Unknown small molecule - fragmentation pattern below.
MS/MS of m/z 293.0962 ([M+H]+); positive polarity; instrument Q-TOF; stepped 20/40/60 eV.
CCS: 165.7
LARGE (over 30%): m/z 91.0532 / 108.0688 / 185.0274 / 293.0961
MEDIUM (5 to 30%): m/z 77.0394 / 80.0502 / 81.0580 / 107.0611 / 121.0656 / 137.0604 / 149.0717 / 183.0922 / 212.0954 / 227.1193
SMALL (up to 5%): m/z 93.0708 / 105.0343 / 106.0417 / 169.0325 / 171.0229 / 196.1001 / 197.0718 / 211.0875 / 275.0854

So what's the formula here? C14H16N2O3S. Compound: 4-methoxy-3-methyl-N-(3-methylpyridin-2-yl)benzene-1-sulfonamide. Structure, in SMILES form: COc1ccc(S(=O)(=O)Nc2ncccc2C)cc1C.
